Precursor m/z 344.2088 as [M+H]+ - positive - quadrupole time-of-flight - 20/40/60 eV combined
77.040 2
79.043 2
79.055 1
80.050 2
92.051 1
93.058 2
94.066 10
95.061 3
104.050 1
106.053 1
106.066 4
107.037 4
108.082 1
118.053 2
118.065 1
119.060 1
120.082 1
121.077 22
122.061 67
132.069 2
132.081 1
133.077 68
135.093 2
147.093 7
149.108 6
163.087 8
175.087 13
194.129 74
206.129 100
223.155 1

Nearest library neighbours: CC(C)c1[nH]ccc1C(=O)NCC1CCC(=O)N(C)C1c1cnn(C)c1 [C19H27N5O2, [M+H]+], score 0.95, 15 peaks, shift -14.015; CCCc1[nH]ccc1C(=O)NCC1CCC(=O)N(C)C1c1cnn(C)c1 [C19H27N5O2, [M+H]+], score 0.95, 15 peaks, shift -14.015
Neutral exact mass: 343.2008
Possible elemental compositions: C12H31Cl2N7 (-0.8 ppm), C18H25N5O2 (+2.0 ppm), C13H26ClN9 (+4.5 ppm), C11H30N5O5P (+8.9 ppm), C23H25N3 (-9.7 ppm); 29 CHNOPSFCl formulas within 10 ppm
Molecular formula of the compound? C18H25N5O2
Can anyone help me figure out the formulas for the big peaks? 206.129 C11H16N3O+, 194.129 C10H16N3O+, 175.087 C10H11N2O+, 163.087 C9H11N2O+, 133.077 C8H9N2+, 122.061 C7H8NO+, 121.077 C7H9N2+, 94.066 C6H8N+
How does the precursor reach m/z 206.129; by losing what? C7H10N2O
In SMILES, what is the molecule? c1c[nH]c(CC)c1C(=O)NCC1CCC(=O)N(C)C1c1cnn(C)c1
